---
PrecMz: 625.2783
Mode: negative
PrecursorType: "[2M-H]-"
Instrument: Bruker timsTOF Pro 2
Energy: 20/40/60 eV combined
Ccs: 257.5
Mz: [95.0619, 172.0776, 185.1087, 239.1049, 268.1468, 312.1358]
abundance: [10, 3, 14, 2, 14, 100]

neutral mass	313.1426
formula	C17H19N3O3
fragments	312.1358 C17H18N3O3-; 268.1468 C16H18N3O-; 185.1087 C12H13N2-; 172.0776 C11H10NO-; 95.0619 C5H7N2-
groups	carboxylic acid, amide, benzene ring, pyrazole
smiles	C(=O)(O)C1(NC(=O)c2ccc(Cn3nc(C)cc3C)cc2)CC1
name	1-{4-[(3,5-dimethyl-1H-pyrazol-1-yl)methyl]benzamido}cyclopropane-1-carboxylic acid
